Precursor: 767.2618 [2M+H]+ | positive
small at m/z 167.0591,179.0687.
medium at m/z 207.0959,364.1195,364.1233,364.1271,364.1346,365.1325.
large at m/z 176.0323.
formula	C18H17F4N3O2
precursor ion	C36H35F8N6O4+
smiles	CN(C(=O)c1cn(C)cc1C(F)(F)F)C1CCN(c2ccccc2F)C1=O
instrument	Bruker timsTOF Pro 2
collision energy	60 eV
ccs	251.0
